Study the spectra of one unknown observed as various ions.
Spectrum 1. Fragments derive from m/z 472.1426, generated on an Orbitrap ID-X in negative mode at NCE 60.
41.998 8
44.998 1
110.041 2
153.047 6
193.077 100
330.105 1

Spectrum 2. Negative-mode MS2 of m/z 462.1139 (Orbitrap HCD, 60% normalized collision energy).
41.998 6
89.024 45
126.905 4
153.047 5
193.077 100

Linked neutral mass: 427.1444 from 472.1426 as [M+HCOO]-, 427.1445 from 462.1139 as [M+Cl]-
Q: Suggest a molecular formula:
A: C24H18FN5O2
Q: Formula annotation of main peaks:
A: from the [M+HCOO]- precursor, 193.077 C13H9N2-, 153.047 C7H6FN2O-, 41.998 CNO-
Q: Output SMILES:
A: N#CCCn1cc(C(=O)Nc2ccc(F)c(C(N)=O)c2)c(-c2cccc3ccccc23)n1
